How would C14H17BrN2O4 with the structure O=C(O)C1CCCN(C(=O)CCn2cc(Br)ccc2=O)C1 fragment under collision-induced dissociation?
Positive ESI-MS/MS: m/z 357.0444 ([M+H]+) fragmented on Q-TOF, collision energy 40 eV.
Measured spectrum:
84.081 (36, C5H10N+), 112.076 (100, C6H10NO+), 124.076 (56, C7H10NO+), 130.087 (20, C6H12NO2+), 138.092 (46, C8H12NO+), 166.086 (90, C9H12NO2+), 173.956 (70, C5H5BrNO+), 184.098 (37, C9H14NO3+), 227.966 (66, C8H7BrNO2+)
CCS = 168.9
